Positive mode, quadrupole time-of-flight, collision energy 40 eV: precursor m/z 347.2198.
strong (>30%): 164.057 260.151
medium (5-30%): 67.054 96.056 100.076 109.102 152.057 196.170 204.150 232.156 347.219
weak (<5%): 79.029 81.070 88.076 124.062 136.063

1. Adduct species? [M+H]+
2. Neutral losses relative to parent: C4H9NO (morpholine) to 260.151
3. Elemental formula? C17H26N6O2
4. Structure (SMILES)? O=c1[nH]nc2ccc(NCC3(CN4CCOCC4)CCCCC3)nn12
